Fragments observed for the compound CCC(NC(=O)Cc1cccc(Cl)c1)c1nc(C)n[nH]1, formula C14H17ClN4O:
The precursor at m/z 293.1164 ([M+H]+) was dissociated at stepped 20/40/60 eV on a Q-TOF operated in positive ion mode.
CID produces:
83.0603:2.1%
89.0386:2.7% C7H5+
96.0560:11.7% C4H6N3+
124.0874:100.0% C6H10N3+
125.0158:17.3% C7H6Cl+
141.1139:10.7% C6H13N4+
293.1164:8.7% C14H18ClN4O+
